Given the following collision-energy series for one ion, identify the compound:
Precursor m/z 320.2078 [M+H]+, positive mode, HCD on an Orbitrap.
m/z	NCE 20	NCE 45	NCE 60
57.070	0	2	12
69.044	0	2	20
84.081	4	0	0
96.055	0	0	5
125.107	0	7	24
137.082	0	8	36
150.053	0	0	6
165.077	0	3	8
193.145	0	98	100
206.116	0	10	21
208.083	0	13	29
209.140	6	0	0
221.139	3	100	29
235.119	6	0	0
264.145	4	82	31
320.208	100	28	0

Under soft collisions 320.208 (C16H26N5O2+) leads; under hard collisions 193.145 (C10H17N4+) leads.
Formula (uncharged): C16H25N5O2. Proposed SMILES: CC(C)CN1CCn2c1nc1c2c(=O)n(CC(C)C)c(=O)n1C.
